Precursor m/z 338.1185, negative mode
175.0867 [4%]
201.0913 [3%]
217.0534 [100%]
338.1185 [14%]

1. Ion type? [M-H]-
2. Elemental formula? C20H18FNO3
3. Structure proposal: Cc1ccc(OCc2ccc(C(=O)Nc3ccc(F)cc3)o2)cc1C
4. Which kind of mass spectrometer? Orbitrap ID-X
5. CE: NCE 20%
